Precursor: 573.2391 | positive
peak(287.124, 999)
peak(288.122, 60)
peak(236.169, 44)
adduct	[2M+H]+
formula	C13H19FN2O2S
instrument	Bruker timsTOF Pro 2
collision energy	20 eV
ccs	233.2
